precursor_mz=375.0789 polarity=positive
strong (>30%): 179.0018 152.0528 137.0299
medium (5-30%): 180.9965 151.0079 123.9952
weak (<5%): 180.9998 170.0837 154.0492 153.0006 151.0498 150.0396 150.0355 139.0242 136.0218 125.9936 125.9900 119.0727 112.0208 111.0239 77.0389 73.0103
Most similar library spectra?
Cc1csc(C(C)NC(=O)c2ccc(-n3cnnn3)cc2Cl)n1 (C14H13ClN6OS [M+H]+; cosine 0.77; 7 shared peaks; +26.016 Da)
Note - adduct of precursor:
[M+H]+
What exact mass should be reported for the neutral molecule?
374.0717
Proposed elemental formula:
C16H15ClN6OS
Give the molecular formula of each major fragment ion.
152.0528 C8H10NS+; 137.0299 C7H7NS+; 123.9952 C6H3ClN+; 112.0208 C5H6NS+
Molecular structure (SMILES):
c1sc(C2(NC(=O)c3ccc(-n4cnnn4)cc3Cl)CCC2)nc1C
Instrument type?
Bruker timsTOF Pro 2
CE:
40 eV
Collision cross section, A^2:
189.8
